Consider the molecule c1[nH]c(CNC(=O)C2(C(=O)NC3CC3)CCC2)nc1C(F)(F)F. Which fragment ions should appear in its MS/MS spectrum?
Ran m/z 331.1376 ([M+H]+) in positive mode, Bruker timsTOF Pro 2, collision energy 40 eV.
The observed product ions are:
msms = [
    (82.0664, 4),
    (98.0611, 2),
    (110.0245, 4),
    (110.0608, 8),
    (129.0269, 3),
    (138.0556, 25),
    (138.0923, 3),
    (149.0330, 100),
    (169.0578, 3),
    (189.0645, 2),
    (192.0386, 26)
]
